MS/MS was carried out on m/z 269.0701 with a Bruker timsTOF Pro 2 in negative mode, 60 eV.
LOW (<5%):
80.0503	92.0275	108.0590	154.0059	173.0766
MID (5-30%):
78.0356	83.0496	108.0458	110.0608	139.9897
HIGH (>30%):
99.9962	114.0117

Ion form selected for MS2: [M-H]-
Which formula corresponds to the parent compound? C12H15ClN2O3
Assign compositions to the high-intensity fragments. 139.9897 C6H3ClNO-; 114.0117 C5H5ClN-; 108.0458 C6H6NO-; 99.9962 C4H3ClN-; 78.0356 C5H4N-
Anyone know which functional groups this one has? carboxylic acid, amide, piperidine, aryl chloride
Identify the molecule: (2R)-1-(4-chloro-1-methyl-1H-pyrrole-2-carbonyl)piperidine-2-carboxylic acid
Any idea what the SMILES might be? c1c(Cl)cc(C(=O)N2CCCCC2C(=O)O)n1C
